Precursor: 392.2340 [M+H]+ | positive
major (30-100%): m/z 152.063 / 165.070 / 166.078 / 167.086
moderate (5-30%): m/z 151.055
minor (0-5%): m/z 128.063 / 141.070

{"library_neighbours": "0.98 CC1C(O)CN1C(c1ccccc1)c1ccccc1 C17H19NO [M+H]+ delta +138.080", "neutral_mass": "391.2260", "formula": "C24H29N3O2", "precursor_ion": "C24H30N3O2+", "fragments": "167.086 C13H11+; 166.078 C13H10+; 165.070 C13H9+", "smiles": "OC(COC(c1ccccc1)c1ccccc1)CN1CCC(c2ccn[nH]2)CC1", "instrument": "Bruker timsTOF Pro 2", "collision_energy": "60 eV", "ccs": "193.8"}
